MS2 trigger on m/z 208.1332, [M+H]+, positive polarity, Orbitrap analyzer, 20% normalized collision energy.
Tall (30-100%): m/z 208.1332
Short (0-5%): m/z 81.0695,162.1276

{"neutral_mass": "207.1259", "candidate_formulas": "C12H17NO2 (0.0 ppm), C5H17N7S (-3.3 ppm), C7H18ClN5 (+4.1 ppm)", "formula": "C12H17NO2", "smiles": "Cc1cc(C2CCCCC2)n(O)c(=O)c1", "name": "Ciclopirox"}
